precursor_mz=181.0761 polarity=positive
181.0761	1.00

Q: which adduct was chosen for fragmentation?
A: [M+H]+
Q: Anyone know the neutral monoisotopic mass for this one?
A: 180.0687
Q: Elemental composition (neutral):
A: C12H8N2
Q: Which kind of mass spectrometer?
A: Orbitrap ID-X
Q: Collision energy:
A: 20% (normalized)
